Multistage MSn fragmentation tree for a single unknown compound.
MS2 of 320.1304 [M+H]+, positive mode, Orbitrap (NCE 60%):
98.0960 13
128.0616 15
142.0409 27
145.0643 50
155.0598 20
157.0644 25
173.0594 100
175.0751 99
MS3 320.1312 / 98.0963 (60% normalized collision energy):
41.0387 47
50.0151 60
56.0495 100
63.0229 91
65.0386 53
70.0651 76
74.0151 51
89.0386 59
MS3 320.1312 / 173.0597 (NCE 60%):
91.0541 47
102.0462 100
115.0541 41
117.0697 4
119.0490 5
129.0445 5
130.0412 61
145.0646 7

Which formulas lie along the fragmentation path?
C17H22NO3S+, minus C11H10O3S gives C6H12N+
FORMULA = C17H21NO3S
SMILES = COc1ccc(S(=O)(=O)N2CCCC(C)C2)c2ccccc12
NAME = methyl 4-[(3-methyl-1-piperidinyl)sulfonyl]-1-naphthyl ether
